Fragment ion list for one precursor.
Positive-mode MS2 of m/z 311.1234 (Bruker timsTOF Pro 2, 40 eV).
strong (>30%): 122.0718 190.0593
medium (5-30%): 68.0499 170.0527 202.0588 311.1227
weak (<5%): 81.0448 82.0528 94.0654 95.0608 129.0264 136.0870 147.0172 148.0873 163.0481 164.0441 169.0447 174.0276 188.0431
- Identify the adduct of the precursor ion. [M+H]+
- Neutral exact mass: 310.1154
- Report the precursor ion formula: C13H14F3N6+
- Top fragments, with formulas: 202.0588 C8H7F3N3+, 190.0593 C7H7F3N3+, 122.0718 C6H8N3+
- Can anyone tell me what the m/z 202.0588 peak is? C8H7F3N3+
- What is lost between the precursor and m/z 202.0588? C5H7N3
- Which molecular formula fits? C13H13F3N6
- Double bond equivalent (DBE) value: 9
- What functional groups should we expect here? aniline nitrogen; pyrimidine; trifluoromethyl
- Report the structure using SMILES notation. FC(F)(F)c1ccnc(N2CCn3c(nnc3C3CC3)C2)n1
- Identify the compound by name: 2-{3-cyclopropyl-5H,6H,7H,8H-[1,2,4]triazolo[4,3-a]pyrazin-7-yl}-4-(trifluoromethyl)pyrimidine
